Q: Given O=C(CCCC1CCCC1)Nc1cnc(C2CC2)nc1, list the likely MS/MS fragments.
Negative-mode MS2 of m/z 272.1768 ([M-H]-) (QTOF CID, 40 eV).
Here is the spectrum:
107.0619 11
134.0725 100
148.0880 2
174.0670 6
272.1769 23
Collision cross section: 177.2
